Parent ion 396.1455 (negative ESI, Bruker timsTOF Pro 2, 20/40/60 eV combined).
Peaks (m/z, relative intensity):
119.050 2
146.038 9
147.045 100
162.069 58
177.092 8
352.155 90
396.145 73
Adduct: [M-H]-
Neutral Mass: 397.1525
Fragments: 352.155 C21H22NO4-, 177.092 C11H13O2-, 162.069 C10H10O2-, 147.045 C9H7O2-, 146.038 C9H6O2-
Neutral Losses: CO2 (carbon dioxide) to 352.155
Formula: C22H23NO6
Smiles: COc1cc2c(cc1OC)C(CC(=O)O)N(C(=O)c1ccc3c(c1)CCO3)CC2
